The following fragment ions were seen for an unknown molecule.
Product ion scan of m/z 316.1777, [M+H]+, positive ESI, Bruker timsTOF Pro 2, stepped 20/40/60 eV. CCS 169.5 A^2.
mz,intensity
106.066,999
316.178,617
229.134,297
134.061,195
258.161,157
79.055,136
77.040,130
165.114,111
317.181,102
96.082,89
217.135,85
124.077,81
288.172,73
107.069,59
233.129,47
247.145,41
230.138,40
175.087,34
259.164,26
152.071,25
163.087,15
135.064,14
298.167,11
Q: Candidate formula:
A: C16H21N5O2
Q: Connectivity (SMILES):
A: CCc1ccnc(C(=O)N2CCCC(O)(Cn3ccnn3)C2)c1
Q: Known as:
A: 1-(4-ethylpyridine-2-carbonyl)-3-[(1H-1,2,3-triazol-1-yl)methyl]piperidin-3-ol
